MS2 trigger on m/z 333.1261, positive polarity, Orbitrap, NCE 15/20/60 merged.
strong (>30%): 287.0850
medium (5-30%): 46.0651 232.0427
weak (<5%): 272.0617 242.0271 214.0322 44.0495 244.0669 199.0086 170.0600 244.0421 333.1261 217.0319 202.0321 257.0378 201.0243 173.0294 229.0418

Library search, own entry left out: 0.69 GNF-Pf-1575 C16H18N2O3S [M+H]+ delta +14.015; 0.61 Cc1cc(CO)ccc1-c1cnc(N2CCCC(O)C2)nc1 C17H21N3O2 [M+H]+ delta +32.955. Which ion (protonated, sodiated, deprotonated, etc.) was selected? [M+H]+. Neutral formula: C17H20N2O3S. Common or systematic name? ethyl 2-{[(dimethylamino)methylene]amino}-4-(4-methoxyphenyl)-3-thiophenecarboxylate. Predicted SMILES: CCOC(=O)c1c(-c2ccc(OC)cc2)csc1N=CN(C)C.
